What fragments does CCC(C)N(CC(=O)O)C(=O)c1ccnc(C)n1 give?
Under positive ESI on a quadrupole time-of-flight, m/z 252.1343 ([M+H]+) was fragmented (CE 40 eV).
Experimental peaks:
93.0454:100[C5H5N2+] 95.0608:8[C5H7N2+] 121.0404:12[C6H5N2O+] 150.0672:30[C7H8N3O+]
